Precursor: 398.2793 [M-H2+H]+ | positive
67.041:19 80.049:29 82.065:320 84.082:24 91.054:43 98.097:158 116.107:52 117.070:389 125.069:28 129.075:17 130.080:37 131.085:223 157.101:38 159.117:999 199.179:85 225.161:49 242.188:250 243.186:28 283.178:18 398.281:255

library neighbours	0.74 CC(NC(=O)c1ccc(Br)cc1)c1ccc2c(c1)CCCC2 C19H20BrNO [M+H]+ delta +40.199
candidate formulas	C24H37N3O2 (-2.3 ppm), C23H42ClNO2 (-6.8 ppm), C18H39F2N3O4 (-8.0 ppm); 21 CHNOPSFCl formulas within 10 ppm
formula	C24H37N3O2
fragments	242.188 C12H24N3O2+; 159.117 C12H15+; 131.085 C10H11+; 117.070 C9H9+; 82.065 C5H8N+
smiles	CC(NC(=O)N1CCC(OCCN2CCCC2)CC1)c1ccc2c(c1)CCCC2
instrument	Bruker timsTOF Pro 2
collision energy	stepped 20/40/60 eV
ccs	191.6
